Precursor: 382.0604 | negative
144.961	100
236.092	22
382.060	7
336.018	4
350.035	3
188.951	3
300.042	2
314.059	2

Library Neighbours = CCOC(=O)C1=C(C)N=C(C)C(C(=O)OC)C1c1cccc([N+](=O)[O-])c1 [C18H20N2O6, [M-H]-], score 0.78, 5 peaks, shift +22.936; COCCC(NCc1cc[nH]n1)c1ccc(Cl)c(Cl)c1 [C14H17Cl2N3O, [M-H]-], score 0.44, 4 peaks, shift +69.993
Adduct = [M-H]-
Formula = C18H19Cl2NO4
Fragments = 336.018 C16H12Cl2NO3-; 236.092 C12H14NO4-; 144.961 C6H3Cl2-
Smiles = CCOC(=O)C1=C(C)NC(C)=C(C(=O)OC)C1c1cccc(Cl)c1Cl
Name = felodipine
Instrument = Orbitrap ID-X
Collision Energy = NCE 15/20/60 merged
